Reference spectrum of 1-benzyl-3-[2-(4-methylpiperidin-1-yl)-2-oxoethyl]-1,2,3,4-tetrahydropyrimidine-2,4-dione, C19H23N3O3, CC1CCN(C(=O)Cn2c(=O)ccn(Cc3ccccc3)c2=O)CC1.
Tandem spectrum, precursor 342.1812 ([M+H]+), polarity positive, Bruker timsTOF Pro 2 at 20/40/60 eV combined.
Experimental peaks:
strong (>30%): 91.0554 [C7H7+] 215.0824 [C12H11N2O2+] 243.0771 [C13H11N2O3+]
medium (5-30%): 100.1132 [C6H14N+] 120.0817 [C8H10N+] 342.1829 [C19H24N3O3+]
weak (<5%): 96.0090 [C4H2NO2+]
Ion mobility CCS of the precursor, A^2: 181.2
